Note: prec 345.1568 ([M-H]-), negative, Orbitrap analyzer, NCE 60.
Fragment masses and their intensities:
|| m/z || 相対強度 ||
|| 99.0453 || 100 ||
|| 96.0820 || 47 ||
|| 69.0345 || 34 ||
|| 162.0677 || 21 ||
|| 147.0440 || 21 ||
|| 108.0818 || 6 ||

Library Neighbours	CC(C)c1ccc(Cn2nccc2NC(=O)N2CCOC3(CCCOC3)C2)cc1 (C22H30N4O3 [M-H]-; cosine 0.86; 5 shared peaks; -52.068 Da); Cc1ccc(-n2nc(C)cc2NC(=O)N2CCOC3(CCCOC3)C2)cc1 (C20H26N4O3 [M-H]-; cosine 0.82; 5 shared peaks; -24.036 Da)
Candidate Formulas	C17H22N4O4 (-0.1 ppm), C9H24ClFN8O3 (-0.9 ppm), C12H22F4N4O3 (+3.7 ppm); 31 CHNOPSFCl formulas within 5 ppm
Formula	C17H22N4O4
Fragments	162.0677 C8H8N3O-, 147.0440 C7H5N3O-, 108.0818 C7H10N-, 99.0453 C5H7O2-, 96.0820 C6H10N-, 69.0345 C4H5O-
Smiles	c1(-c2cc(NC(=O)N3CCOC4(CCCOC4)C3)n(C)n2)ccco1
Name	N-[3-(furan-2-yl)-1-methyl-1H-pyrazol-5-yl]-1,8-dioxa-4-azaspiro[5.5]undecane-4-carboxamide
